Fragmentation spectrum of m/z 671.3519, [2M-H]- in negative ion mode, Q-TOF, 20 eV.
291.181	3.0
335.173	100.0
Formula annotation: C16H24N4O4
For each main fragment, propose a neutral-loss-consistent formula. 335.173 C16H23N4O4-
Hydrogen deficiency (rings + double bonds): 7
